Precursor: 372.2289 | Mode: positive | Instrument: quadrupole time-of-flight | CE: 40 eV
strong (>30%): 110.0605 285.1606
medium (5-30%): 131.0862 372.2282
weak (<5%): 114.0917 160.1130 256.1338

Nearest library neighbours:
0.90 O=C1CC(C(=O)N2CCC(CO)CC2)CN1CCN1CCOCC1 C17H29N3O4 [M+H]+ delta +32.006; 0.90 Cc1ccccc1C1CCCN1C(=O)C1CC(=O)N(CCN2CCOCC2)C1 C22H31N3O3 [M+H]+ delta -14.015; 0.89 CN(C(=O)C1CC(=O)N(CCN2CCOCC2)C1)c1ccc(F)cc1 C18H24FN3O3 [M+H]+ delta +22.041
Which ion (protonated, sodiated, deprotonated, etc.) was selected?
[M+H]+
Possible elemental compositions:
C21H29N3O3 (+2.0 ppm), C19H34NO4P (-2.5 ppm), C19H31F2N3S (+2.6 ppm), C21H29F4N (-5.4 ppm), C16H35FNO5P (-5.6 ppm); 42 CHNOPSFCl formulas within 10 ppm
So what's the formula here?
C21H29N3O3
Neutral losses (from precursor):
C4H9NO (morpholine) to 285.1606
Structure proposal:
O=C1CC(C(=O)N2CCCC2c2ccccc2)CN1CCN1CCOCC1
Name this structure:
1-[2-(morpholin-4-yl)ethyl]-4-(2-phenylpyrrolidine-1-carbonyl)pyrrolidin-2-one
